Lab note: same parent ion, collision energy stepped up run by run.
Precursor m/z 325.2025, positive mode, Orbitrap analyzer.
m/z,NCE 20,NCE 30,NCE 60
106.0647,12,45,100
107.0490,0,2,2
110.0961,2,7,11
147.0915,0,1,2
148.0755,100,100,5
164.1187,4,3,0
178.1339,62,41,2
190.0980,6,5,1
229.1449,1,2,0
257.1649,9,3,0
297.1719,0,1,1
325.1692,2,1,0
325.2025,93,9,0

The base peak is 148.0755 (C9H10NO+) when the collision energy is low and 106.0647 (C7H8N+) when it is high.
State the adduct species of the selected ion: [M+H]+. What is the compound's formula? C19H24N4O. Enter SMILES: CC(=O)Nc1ccc(CN2C3CCC2CC(n2cccn2)C3)cc1.
